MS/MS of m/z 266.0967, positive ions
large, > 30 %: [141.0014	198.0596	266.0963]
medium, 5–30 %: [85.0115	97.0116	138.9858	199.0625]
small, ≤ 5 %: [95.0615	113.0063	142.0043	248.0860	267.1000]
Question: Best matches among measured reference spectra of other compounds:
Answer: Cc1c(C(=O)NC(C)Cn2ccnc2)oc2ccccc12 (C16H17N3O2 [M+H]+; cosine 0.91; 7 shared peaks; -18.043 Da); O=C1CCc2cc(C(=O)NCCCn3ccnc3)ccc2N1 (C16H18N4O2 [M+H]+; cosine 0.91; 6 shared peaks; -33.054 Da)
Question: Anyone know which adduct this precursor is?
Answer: [M+H]+
Question: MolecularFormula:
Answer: C12H15N3O2S
Question: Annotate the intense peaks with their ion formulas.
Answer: 198.0596 C9H12NO2S+; 141.0014 C6H5O2S+; 138.9858 C6H3O2S+; 97.0116 C5H5S+; 85.0115 C4H5S+
Question: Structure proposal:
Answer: CN(CCn1cccn1)Cc1ccsc1C(=O)O
Question: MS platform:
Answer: Bruker timsTOF Pro 2
Question: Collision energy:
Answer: 20/40/60 eV combined
